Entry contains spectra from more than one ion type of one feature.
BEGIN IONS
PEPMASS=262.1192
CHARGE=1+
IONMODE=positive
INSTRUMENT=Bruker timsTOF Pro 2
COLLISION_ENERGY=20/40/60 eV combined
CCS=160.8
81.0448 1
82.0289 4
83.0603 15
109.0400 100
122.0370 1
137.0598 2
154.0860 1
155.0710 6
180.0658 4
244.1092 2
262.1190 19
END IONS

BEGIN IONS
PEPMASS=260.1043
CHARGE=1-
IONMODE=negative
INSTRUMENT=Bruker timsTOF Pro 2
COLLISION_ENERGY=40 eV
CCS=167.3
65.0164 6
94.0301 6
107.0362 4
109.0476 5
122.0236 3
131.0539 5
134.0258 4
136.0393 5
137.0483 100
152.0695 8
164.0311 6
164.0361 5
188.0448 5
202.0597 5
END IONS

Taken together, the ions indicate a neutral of 261.1119 from 262.1192 as [M+H]+, 261.1116 from 260.1043 as [M-H]-.
Formula: C13H15N3O3
Fragments: from the [M+H]+ precursor, 180.0658 C9H10NO3+; 109.0400 C5H5N2O+; 83.0603 C4H7N2+
Smiles: Cn1cc(C(=O)Nc2cc(OC)cc(OC)c2)cn1
